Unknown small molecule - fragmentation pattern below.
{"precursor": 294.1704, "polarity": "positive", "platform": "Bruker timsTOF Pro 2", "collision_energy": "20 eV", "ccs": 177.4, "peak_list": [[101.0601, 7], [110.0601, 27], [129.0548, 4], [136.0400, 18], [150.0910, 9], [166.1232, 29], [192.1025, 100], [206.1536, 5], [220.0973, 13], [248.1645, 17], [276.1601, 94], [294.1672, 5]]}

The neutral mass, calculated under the [M+H]+ assumption, is 294.1704 - 1.0073 = 293.1631 Da.
Mass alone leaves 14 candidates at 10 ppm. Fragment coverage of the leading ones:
C16H23NO4 +1.4 ppm, 100%
C10H24N5O3P +4.9 ppm, 95%
C9H20FN7O3 +6.7 ppm, 92%
Since C16H23NO4 explains more fragment intensity than any rival, it was chosen (+1.4 ppm, RDBE 6).
Can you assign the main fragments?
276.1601 C16H22NO3+, loss of water (H2O)
192.1025 C11H14NO2+, loss of C5H10O2
166.1232 C10H16NO+, loss of C6H8O3
136.0400 C7H6NO2+, loss of C9H18O2
110.0601 C6H8NO+, loss of C10H16O3
Which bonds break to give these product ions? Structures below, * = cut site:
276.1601 *C(=O)C(C)(C)CC(=O)Nc1cccc(OC(C)CC)c1
192.1025 *C(=O)Nc1cccc(OC(C)CC)c1
166.1232 *Nc1cccc(OC(C)CC)c1
136.0400 *Oc1cccc(NC(*)=O)c1
The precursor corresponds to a C16H23NO4 species with structure CCC(C)Oc1cccc(NC(=O)CC(C)(C)C(=O)O)c1.
